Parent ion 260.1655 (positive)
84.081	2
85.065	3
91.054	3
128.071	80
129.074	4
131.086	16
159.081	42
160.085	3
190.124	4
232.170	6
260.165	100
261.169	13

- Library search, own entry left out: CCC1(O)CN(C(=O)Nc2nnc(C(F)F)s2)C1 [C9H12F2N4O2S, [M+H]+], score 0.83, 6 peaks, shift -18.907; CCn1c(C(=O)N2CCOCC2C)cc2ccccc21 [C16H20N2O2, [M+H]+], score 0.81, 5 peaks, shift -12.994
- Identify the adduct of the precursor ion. [M+H]+
- Uncharged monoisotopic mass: 259.1572
- Based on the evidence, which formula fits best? C16H21NO2
- What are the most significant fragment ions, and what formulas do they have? 159.081 C11H11O+; 131.086 C10H11+; 128.071 C6H10NO2+
- Are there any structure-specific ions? 91.054 = benzyl/tropylium
- What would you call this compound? [1-(1-benzylcyclopropanecarbonyl)pyrrolidin-3-yl]methanol
- 2D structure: O=C(N1CCC(CO)C1)C1(Cc2ccccc2)CC1
- Instrument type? Bruker timsTOF Pro 2
- Energy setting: 20 eV
- CCS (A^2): 157.8
